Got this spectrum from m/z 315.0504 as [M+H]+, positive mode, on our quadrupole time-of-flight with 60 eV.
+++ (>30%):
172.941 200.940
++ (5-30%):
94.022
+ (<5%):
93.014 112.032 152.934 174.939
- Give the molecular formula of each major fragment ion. 172.941 C6H3BrF+; 94.022 C6H3F+
- To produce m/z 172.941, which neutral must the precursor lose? C7H14N2O
- Best-fit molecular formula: C13H16BrFN2O
- how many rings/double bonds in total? 6
- Moieties: amide; primary amine; benzene ring; piperidine; aryl fluoride; aryl bromide
- Elucidated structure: c1(F)ccc(Br)c(C(=O)N2CCC(N)CC2C)c1
